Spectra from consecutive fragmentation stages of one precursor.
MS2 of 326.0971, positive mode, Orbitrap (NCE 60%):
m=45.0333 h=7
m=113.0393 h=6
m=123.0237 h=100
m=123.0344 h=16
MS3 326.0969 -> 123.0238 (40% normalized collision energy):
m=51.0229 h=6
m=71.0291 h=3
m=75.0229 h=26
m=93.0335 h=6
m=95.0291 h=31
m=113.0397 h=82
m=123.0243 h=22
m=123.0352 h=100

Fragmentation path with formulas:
C14H17FN3O3S+ -(C7H13N3O2S)-> C7H4FO+
1. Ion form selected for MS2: [M+H]+
2. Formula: C14H16FN3O3S
3. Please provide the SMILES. CCOCCSc1nnc(CNC(=O)c2ccc(F)cc2)o1
